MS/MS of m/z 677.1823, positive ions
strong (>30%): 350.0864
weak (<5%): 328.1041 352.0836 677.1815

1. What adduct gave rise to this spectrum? [2M+Na]+
2. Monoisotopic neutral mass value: 327.0963
3. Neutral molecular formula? C15H21NO3S2
4. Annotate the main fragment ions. 350.0864 C15H21NNaO3S2+
5. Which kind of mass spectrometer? Bruker timsTOF Pro 2
6. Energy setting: 20 eV
7. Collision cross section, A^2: 253.9
